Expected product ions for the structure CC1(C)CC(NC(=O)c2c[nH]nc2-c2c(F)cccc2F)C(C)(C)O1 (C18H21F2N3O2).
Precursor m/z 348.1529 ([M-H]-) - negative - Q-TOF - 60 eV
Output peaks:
204.039:7[C10H4F2N3-] 202.043:24[C10H5FN3O-] 201.034:8 186.024:2[C10H3FN2O-] 182.037:4 179.043:100[C9H5F2N2-] 173.040:4 159.036:5[C9H4FN2-] 158.017:7 151.036:14 150.029:3 146.028:2 131.029:2 130.022:2 113.021:6[C6H3F2-] 93.015:5[C6H2F-]
Collision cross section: 183.9
